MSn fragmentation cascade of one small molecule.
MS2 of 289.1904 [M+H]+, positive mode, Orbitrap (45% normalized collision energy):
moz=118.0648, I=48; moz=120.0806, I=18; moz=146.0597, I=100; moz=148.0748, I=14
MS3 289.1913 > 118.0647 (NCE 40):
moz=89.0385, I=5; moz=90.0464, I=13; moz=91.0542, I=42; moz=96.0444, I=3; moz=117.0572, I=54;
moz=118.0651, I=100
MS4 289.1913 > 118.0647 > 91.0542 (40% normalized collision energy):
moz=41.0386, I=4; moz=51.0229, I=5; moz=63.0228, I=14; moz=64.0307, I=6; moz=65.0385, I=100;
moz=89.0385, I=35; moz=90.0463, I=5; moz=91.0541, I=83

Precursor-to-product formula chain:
C17H25N2O2+ -(C9H17NO2)-> C8H8N+ -(CHN)-> C7H7+
formula: C17H24N2O2
name: [1-(2-cyclopropylpyridine-3-carbonyl)-3-propylpyrrolidin-3-yl]methanol
smiles: OCC1(CCC)CCN(C(=O)c2cccnc2C2CC2)C1
